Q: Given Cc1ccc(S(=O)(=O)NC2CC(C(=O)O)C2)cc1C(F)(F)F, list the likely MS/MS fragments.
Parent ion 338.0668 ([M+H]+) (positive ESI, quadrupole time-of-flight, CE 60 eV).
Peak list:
strong: [170.963]
medium: [90.047, 168.965, 89.039]
weak: [129.071]
CCS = 171.0
